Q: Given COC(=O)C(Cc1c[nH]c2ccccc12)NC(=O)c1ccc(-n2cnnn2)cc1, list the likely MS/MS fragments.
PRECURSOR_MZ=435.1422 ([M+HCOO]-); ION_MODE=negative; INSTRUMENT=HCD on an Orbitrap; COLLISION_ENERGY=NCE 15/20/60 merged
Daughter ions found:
Mz=90.0340 h=5
Mz=116.0371 h=8
Mz=116.0497 h=5
Mz=117.0448 h=43
Mz=129.0449 h=4
Mz=132.0314 h=4
Mz=142.0397 h=4
Mz=144.0552 h=4
Mz=145.0394 h=16
Mz=155.0476 h=13
Mz=156.0554 h=27
Mz=170.0343 h=5
Mz=171.0428 h=5
Mz=172.0502 h=44
Mz=173.0339 h=5
Mz=200.0449 h=10
Mz=228.0510 h=11
Mz=260.0769 h=100
Mz=361.1283 h=59
Mz=389.1346 h=50
